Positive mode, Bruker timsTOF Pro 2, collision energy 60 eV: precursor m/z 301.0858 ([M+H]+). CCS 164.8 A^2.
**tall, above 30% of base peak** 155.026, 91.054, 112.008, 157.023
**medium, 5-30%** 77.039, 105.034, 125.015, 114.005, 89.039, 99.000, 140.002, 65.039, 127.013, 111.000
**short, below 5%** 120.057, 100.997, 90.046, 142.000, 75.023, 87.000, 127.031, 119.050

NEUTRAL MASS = 300.0778
PRECURSOR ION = C15H14ClN4O+
FRAGMENTS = 155.026 C8H8ClO+; 112.008 C6H5Cl+; 91.054 C7H7+
DIAGNOSTIC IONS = 125.015 = chlorobenzyl, 91.054 = benzyl/tropylium, 77.039 = phenyl
FORMULA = C15H13ClN4O
RDBE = 11
GROUPS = methoxy, benzene ring, imidazole, aryl chloride
SMILES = c1(OC)ccc(Cn2ccnc2-c2cnccn2)c(Cl)c1
